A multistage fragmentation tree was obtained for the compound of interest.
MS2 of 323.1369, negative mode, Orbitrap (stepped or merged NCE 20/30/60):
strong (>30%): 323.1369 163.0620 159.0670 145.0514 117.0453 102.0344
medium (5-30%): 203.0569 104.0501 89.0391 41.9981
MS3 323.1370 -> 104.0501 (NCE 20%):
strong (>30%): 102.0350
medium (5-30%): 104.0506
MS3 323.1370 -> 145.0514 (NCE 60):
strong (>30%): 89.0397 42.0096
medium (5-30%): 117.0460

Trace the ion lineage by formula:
C15H15N8O- -(C8H10N4O)-> C7H5N4-
ADDUCT	[M-H]-
FORMULA	C15H16N8O
SMILES	O=C(Cn1nnc(-c2ccccc2)n1)NC1CCc2ncnn2C1
NAME	2-(5-phenyl-2H-1,2,3,4-tetrazol-2-yl)-N-{5H,6H,7H,8H-[1,2,4]triazolo[1,5-a]pyridin-6-yl}acetamide
